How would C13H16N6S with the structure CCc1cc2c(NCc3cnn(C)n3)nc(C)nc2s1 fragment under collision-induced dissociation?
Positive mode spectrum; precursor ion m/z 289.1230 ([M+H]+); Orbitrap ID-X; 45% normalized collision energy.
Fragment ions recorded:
strong (>30%): 96.055 [C4H6N3+]
medium (5-30%): 69.045 177.048 [C9H9N2S+] 194.075 [C9H12N3S+] 289.123 [C13H17N6S+]
